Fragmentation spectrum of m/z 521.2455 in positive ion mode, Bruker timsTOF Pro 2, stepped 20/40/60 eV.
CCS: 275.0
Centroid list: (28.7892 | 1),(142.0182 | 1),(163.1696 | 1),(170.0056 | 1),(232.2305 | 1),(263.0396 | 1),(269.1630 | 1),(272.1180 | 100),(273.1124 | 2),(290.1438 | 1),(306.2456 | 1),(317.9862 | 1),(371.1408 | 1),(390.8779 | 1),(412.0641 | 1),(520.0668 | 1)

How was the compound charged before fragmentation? [2M+Na]+. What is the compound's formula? C13H16FN3O. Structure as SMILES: O=C(Nc1ccc(F)nc1)N1CCC2(CCC2)C1.
